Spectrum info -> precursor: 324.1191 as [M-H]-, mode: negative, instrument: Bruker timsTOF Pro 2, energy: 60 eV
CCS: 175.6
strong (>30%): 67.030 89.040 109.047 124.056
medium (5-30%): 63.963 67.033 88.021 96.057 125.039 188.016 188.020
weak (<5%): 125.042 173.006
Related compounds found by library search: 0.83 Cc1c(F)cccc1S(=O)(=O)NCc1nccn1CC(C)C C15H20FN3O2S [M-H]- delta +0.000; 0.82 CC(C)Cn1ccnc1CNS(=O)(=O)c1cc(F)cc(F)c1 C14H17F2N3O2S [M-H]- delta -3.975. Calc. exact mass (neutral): 325.1260. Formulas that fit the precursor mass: C15H20FN3O2S (+1.1 ppm), C11H20FN3O7 (-6.6 ppm), C15H15N7O2 (-7.2 ppm), C17H18F3NO2 (-8.0 ppm); 45 CHNOPSFCl formulas within 10 ppm. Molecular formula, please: C15H20FN3O2S. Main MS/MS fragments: 188.020 C7H7FNO2S-; 109.047 C7H6F-; 67.030 C3H3N2-; 63.963 O2S-. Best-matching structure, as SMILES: Cc1cc(F)cc(S(=O)(=O)NCc2nccn2CC(C)C)c1.
